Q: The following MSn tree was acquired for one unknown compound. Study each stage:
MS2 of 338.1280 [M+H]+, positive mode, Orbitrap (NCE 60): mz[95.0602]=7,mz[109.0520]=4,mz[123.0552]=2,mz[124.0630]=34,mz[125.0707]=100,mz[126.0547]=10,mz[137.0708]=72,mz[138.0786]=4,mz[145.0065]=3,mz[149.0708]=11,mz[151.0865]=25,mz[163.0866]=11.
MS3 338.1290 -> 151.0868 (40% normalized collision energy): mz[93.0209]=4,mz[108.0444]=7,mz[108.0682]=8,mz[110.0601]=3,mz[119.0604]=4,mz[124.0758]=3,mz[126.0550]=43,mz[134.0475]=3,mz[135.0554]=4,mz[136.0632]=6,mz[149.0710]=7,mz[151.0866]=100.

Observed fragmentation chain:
C14H20N5O3S+ -(C6H9N3O2S)-> C8H11N2O+
1. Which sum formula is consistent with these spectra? C14H19N5O3S
2. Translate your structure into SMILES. COc1ccnc(N2CCN(S(=O)(=O)c3cn[nH]c3C)CC2)c1
